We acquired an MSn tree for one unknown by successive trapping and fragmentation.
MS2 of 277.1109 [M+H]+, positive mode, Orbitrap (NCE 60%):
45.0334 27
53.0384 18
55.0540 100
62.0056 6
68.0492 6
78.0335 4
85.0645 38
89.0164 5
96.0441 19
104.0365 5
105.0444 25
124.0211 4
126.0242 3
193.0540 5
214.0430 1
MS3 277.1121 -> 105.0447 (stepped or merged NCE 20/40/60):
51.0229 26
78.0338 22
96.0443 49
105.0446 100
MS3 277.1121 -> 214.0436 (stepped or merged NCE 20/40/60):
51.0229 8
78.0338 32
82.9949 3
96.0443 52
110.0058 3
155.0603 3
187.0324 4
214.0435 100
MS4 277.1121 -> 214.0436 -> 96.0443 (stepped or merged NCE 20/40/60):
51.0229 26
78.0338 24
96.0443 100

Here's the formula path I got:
C13H17N4OS+ -(C2H9NO)-> C11H8N3S+
{"formula": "C13H16N4OS", "smiles": "COC1CC(N(C)c2nnc(-c3ccccn3)s2)C1"}
